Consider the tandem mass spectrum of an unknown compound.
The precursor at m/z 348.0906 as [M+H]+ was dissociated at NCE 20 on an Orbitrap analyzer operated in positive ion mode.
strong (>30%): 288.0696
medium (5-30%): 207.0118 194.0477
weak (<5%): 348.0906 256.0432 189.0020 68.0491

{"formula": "C14H18FNO6S", "smiles": "c1(OC)ccc(F)cc1S(=O)(=O)N1CC(OC)CC1C(=O)OC"}
